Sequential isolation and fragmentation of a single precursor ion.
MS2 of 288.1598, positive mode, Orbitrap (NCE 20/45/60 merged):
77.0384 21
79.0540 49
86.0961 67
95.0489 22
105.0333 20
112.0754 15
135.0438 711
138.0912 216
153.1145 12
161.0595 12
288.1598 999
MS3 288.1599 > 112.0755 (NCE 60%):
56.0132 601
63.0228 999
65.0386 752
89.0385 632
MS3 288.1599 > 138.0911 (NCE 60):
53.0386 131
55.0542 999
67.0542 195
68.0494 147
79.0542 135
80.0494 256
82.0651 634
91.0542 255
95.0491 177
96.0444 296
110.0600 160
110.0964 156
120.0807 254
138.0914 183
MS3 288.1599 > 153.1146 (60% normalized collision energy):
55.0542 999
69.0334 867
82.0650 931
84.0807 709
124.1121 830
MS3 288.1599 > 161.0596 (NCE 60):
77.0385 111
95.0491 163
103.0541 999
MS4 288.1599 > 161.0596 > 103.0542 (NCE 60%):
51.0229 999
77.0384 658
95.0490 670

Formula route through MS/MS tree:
C17H22NO3+ -(C11H12O2)-> C6H10NO+
C17H22NO3+ -(C9H10O2)-> C8H12NO+
C17H22NO3+ -(C8H7O2)-> C9H15NO+
C17H22NO3+ -(C7H13NO)-> C10H9O2+ -(C2H2O2)-> C8H7+
Question: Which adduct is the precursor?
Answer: [M+H]+
Question: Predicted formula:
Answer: C17H21NO3
Question: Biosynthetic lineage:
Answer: Alkaloids / Lysine alkaloids / Piperidine alkaloids
Question: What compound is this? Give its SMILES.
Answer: C1CCN(C(=O)C=CCCc2ccc3c(c2)OCO3)CC1
Question: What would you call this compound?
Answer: Piperanine
